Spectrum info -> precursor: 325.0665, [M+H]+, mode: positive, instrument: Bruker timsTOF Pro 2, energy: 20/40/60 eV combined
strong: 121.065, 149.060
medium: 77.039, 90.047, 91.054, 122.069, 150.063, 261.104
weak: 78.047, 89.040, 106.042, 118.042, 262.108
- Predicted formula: C14H13FN2O4S
- Proposed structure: COC(=O)c1ccc(CS(=O)(=O)Nc2ncccc2F)cc1
